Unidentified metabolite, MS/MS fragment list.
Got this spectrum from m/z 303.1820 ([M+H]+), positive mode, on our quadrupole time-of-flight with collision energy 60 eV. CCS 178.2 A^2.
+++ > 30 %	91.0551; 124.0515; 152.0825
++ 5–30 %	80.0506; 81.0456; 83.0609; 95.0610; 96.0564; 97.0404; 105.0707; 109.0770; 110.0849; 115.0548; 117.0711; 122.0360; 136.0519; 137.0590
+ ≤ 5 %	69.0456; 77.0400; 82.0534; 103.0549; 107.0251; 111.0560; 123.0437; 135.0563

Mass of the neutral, [M+H]+ basis: 303.1820 - 1.0073 = 302.1747 Da
Tolerance 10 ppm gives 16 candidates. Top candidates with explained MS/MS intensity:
C16H22N4O2 +1.5 ppm, 99%
C13H23FN4O3 -2.3 ppm, 84%
C9H19FN10O +6.6 ppm, 95%
The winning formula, C16H22N4O2, shows a +1.5 ppm deviation and RDBE 8.
The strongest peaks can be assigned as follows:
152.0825 C7H10N3O+, loss of C9H13NO
136.0519 C6H6N3O+, loss of C10H17NO
124.0515 C5H6N3O+, loss of C11H17NO
117.0711 C9H9+, loss of C7H14N4O2
115.0548 C9H7+, loss of C7H16N4O2
109.0770 C6H9N2+, loss of C10H14N2O2
96.0564 C4H6N3+, loss of C12H17NO2
95.0610 C5H7N2+, loss of C11H16N2O2
91.0551 C7H7+, loss of C9H16N4O2; benzyl/tropylium
Bond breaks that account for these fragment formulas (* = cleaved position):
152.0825 *C(=O)Nc1cn(C)nc1CC
124.0515 *C(=O)Nc1cn(C)nc1*
117.0711 *CC(*)Cc1ccccc1
115.0548 *CC(*)Cc1ccccc1
Best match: c1ccc(CC(CO)NC(=O)Nc2cn(C)nc2CC)cc1 [C16H22N4O2]
